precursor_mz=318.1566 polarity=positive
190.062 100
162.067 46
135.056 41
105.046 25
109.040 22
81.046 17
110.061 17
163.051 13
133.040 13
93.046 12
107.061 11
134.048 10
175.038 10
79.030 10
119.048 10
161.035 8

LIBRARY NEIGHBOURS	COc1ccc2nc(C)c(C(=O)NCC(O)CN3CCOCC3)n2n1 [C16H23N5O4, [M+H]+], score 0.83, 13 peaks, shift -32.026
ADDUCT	[M+H]+
CANDIDATE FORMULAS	C8H25ClN7O2P (-0.8 ppm), C14H27Cl2F2N (+1.5 ppm), C15H19N5O3 (+1.7 ppm), C11H24FNO8 (+2.3 ppm); 31 CHNOPSFCl formulas within 10 ppm
FORMULA	C15H19N5O3
FRAGMENTS	190.062 C9H8N3O2+; 162.067 C8H8N3O+; 135.056 C7H7N2O+
GROUPS	amide, lactam, methoxy, piperazine, imidazole
SMILES	COc1ccc2nc(C)c(C(=O)N3CC(=O)N(C)C(C)C3)n2n1
INSTRUMENT	Bruker timsTOF Pro 2
COLLISION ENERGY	60 eV
CCS	171.6
